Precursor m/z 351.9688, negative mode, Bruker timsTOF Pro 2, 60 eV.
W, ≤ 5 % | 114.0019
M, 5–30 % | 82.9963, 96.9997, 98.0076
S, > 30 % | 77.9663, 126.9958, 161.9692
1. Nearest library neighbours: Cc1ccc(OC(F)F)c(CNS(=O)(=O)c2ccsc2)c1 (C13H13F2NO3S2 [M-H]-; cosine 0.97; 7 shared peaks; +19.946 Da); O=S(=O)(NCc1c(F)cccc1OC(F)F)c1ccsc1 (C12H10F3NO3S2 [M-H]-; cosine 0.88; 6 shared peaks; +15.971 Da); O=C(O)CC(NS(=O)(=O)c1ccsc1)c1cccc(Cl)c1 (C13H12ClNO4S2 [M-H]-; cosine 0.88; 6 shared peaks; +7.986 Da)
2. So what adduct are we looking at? [M-H]-
3. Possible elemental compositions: C12H10ClF2NO3S2 (+0.6 ppm), C12H4FN3O7S (+1.9 ppm), C15F5NO4 (+3.8 ppm), C9H9Cl2F4N3OS (-5.3 ppm); 108 CHNOPSFCl formulas within 10 ppm
4. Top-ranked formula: C12H10ClF2NO3S2
5. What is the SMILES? O=S(=O)(NCc1cc(Cl)ccc1OC(F)F)c1ccsc1
6. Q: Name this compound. N-{[5-chloro-2-(difluoromethoxy)phenyl]methyl}thiophene-3-sulfonamide
